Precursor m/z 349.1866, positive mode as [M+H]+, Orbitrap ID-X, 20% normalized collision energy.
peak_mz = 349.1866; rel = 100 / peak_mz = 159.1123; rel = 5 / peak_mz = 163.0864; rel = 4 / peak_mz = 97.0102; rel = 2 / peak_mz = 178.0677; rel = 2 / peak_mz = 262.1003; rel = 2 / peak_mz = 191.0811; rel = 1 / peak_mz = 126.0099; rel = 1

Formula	C17H24N4O4
Fragments	163.0864 C9H11N2O+; 159.1123 C7H15N2O2+
Smiles	CCOC(=O)N1CCN(C(=O)C2CCc3nn(C)c(=O)cc3C2)CC1
